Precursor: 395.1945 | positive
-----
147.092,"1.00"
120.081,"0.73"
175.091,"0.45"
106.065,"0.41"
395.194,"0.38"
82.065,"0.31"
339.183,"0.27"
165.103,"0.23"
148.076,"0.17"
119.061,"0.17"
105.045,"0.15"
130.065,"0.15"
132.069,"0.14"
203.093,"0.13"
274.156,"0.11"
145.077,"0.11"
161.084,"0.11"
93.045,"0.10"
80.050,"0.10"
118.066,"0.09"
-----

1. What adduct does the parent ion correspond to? [M+H]+
2. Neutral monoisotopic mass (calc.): 394.1866
3. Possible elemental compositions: C22H29F2O2P (-0.3 ppm), C19H22N8O2 (+1.7 ppm), C18H29ClF6 (+2.6 ppm), C17H32Cl2N4O2 (-7.6 ppm); 92 CHNOPSFCl formulas within 10 ppm
4. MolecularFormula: C19H22N8O2
5. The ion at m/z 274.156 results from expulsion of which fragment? C4H3N5
6. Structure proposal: C1CC(C(=O)N(CCC(N)=O)c2ccccc2)CCN1c1ccc2nnnn2n1
7. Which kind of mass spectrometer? Bruker timsTOF Pro 2
8. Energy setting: stepped 20/40/60 eV
9. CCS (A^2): 186.5
